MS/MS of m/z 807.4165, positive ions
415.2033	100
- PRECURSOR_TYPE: [2M+Na]+
- Which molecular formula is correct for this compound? C21H32N2O3S
- Instrument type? Bruker timsTOF Pro 2
- Which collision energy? 20/40/60 eV combined
- CCS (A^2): 284.7
